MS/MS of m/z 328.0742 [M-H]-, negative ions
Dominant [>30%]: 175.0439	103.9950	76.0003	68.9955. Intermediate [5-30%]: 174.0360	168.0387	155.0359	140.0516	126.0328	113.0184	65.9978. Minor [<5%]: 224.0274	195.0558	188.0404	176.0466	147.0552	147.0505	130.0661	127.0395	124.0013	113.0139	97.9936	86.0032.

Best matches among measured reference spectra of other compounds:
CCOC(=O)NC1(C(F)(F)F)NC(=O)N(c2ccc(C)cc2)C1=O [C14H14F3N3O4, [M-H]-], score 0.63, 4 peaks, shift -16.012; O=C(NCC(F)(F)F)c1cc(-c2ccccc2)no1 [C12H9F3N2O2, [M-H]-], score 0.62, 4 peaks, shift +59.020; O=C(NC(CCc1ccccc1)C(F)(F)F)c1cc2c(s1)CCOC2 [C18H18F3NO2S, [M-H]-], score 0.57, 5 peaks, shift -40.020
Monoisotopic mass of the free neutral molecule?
329.0810
What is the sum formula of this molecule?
C14H14F3N3OS
What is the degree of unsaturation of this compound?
8
Can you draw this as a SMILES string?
Cn1ccnc1SCc1cccc(C(=O)NCC(F)(F)F)c1
Which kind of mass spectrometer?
Bruker timsTOF Pro 2
Energy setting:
60 eV
Collision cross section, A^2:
168.0
